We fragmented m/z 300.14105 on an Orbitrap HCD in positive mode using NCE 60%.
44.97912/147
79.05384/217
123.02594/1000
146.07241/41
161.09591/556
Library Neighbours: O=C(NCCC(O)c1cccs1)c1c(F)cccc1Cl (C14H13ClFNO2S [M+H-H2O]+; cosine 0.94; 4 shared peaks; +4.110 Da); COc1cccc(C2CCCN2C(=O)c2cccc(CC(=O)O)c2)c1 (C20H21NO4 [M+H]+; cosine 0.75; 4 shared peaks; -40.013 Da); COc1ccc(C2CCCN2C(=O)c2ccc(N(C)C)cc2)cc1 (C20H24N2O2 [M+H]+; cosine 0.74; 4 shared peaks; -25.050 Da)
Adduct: [M+H-H2O]+
Neutral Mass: 317.1449
Formula: C18H23NO2S
Smiles: CC(C)(C)c1ccc(C(=O)NCCC(O)c2cccs2)cc1
